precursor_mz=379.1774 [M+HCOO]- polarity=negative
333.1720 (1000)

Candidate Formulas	C20H22N4O (-0.5 ppm), C20H30S2 (+0.9 ppm), C15H22F4N4 (+3.4 ppm); 17 CHNOPSFCl formulas within 5 ppm
Formula	C20H22N4O
Precursor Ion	C21H23N4O3-
Neutral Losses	CH2O2 (formic acid from the adduct) to 333.1720
Smiles	O=C(c1ccc(Cc2ccccc2)[nH]1)N1CCCCC1c1ncc[nH]1
Instrument	Orbitrap ID-X
Collision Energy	15% (normalized)
